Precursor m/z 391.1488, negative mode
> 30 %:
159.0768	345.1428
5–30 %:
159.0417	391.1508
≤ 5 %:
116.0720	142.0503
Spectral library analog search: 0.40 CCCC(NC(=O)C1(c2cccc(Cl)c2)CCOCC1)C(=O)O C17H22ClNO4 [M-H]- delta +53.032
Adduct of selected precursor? [M+HCOO]-
Q: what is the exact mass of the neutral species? 346.1504
Formula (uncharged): C16H21F3N2O3
Give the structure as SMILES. CC(Cc1ccccc1C(F)(F)F)NC(=O)NCC1(O)CCOC1
Name: 3-[(3-hydroxyoxolan-3-yl)methyl]-1-{1-[2-(trifluoromethyl)phenyl]propan-2-yl}urea
MS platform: Bruker timsTOF Pro 2
Collision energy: stepped 20/40/60 eV
CCS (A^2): 261.9
